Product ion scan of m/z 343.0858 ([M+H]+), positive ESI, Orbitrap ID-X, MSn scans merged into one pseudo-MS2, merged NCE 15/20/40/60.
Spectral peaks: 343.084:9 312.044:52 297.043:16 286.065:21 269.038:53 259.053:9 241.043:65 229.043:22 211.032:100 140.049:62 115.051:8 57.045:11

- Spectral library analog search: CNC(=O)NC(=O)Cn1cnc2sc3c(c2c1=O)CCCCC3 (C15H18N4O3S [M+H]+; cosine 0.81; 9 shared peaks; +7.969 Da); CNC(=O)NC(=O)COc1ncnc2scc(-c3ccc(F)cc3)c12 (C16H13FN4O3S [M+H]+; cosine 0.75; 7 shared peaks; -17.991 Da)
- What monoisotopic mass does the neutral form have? 342.0787
- Formula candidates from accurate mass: C7H18Cl2F2N6O3 (-0.1 ppm), C16H14N4O3S (-0.4 ppm), C9H19F4N2O3PS (-1.4 ppm), C9H17F3O10 (+3.3 ppm), C18H15ClN2O3 (+4.1 ppm); 50 CHNOPSFCl formulas within 5 ppm
- Elemental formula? C16H14N4O3S
- Which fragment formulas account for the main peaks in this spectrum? 312.044 C15H10N3O3S+, 297.043 C14H9N4O2S+, 286.065 C14H12N3O2S+, 269.038 C14H9N2O2S+, 241.043 C13H9N2OS+, 229.043 C12H9N2OS+, 211.032 C12H7N2S+, 57.045 C2H5N2+
- Proposed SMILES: CNC(=O)NC(=O)Cn1cnc2sc(-c3ccccc3)cc2c1=O
